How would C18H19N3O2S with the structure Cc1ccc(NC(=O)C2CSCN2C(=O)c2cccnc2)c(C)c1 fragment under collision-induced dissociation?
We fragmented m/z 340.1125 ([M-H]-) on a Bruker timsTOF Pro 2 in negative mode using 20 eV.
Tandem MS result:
TALL (over 30%):
206.0645 340.1134
MEDIUM (5 to 30%):
138.0022 147.0563 161.0367 165.0125 225.1026 294.1248
SHORT (up to 5%):
84.9761
CCS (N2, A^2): 181.9
